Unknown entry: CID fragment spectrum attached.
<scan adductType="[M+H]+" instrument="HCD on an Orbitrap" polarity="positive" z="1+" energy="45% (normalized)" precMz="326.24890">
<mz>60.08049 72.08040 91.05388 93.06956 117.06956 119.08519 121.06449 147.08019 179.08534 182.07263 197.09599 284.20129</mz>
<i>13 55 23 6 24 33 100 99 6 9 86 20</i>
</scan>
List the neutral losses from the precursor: C3H6 (propene) to 284.20129. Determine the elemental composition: C22H31NO. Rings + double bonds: 8. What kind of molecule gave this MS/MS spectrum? Diphenylmethanes. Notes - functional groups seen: phenol, tertiary amine, benzene ring. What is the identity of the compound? tolterodine. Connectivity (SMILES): Cc1ccc(O)c(C(CCN(C(C)C)C(C)C)c2ccccc2)c1.
